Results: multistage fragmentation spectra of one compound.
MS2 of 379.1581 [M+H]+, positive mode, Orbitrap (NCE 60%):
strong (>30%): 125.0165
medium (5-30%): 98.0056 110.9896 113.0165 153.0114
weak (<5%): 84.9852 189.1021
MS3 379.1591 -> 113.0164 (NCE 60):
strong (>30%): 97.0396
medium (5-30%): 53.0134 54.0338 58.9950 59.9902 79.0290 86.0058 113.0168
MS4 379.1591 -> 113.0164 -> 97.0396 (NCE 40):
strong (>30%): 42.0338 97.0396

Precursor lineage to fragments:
C21H23N4OS+ -(C17H18N2O)-> C4H5N2S+
Formula: C21H22N4OS. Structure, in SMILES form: N#Cc1c2c(c3c(c1NC(=O)CSc1ncccn1)CCCC3)CCCC2. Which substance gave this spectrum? N-(10-cyano-1,2,3,4,5,6,7,8-octahydrophenanthren-9-yl)-2-(pyrimidin-2-ylsulfanyl)acetamide.
